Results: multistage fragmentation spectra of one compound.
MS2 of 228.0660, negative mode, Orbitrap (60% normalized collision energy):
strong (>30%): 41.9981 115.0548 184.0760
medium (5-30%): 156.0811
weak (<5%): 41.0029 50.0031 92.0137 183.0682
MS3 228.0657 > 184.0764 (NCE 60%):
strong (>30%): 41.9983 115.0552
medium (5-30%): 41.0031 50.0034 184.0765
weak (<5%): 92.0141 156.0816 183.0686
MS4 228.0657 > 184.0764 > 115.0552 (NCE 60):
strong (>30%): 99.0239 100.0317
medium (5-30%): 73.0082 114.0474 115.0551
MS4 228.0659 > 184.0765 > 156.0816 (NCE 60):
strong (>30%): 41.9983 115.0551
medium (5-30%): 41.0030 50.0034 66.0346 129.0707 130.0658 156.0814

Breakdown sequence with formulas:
C13H10NO3- -(CO2)-> C12H10NO- -(CO)-> C11H10N-
1. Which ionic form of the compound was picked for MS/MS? [M-H]-
2. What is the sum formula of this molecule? C13H11NO3
3. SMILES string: c1ccc(-c2ccc(C(=O)O)c(=O)[nH]2)cc1C
